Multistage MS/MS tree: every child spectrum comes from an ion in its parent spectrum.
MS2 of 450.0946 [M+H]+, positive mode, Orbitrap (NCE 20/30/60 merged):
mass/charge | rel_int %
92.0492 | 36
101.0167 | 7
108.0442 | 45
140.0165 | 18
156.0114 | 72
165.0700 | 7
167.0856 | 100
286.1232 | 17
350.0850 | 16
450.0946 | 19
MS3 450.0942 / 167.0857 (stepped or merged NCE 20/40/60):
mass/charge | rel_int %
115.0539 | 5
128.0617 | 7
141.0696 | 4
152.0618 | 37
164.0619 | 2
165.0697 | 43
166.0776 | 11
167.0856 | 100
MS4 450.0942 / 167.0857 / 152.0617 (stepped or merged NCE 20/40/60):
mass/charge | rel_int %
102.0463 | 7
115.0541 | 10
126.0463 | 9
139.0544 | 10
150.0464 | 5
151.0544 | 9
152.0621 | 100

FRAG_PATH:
C23H20N3O3S2+, minus C10H9N3O3S2 gives C13H11+, minus CH3 gives C12H8+
1. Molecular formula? C23H19N3O3S2
2. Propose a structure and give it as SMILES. O=C(Nc1ccc(S(=O)(=O)Nc2nccs2)cc1)C(c1ccccc1)c1ccccc1
